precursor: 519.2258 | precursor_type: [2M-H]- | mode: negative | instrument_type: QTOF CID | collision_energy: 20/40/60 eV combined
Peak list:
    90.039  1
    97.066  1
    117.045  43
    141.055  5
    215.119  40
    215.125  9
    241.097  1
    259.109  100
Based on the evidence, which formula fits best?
C14H16N2O3
Fragmentation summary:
259.109 C14H15N2O3-; 215.119 C13H15N2O-; 141.055 C7H9O3-; 117.045 C7H5N2-
What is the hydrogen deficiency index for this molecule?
8
Translate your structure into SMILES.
CC(C)(CC(=O)O)CC(=O)Nc1cccc(C#N)c1
